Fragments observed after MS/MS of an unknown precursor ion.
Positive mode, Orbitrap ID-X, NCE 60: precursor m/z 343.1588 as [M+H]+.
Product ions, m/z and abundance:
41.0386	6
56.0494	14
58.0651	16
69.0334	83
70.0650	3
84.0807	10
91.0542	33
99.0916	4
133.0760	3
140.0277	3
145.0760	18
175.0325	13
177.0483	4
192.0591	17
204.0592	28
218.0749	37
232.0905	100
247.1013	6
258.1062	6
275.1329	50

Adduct [M+H]+ -> M = 343.1588 - 1.0073 = 342.1515 Da
formula_candidates=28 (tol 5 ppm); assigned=C18H22N4OS; error=+0.3 ppm; rdbe=10
Peak-by-peak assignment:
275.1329 C14H19N4S+, loss of C4H4O
232.0905 C12H14N3S+, loss of C6H9NO
218.0749 C11H12N3S+, loss of C7H11NO
91.0542 C7H7+, loss of C11H16N4OS; benzyl/tropylium
69.0334 C4H5O+, loss of C14H18N4S
Each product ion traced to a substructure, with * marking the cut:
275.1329 *N1CCCN(c2nnc(Cc3ccccc3)s2)CC1
91.0542 *Cc1ccccc1
69.0334 *C(=O)C1CC1
Conclusion: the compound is c1ccc(Cc2nnc(N3CCCN(C(=O)C4CC4)CC3)s2)cc1, formula C18H22N4OS.
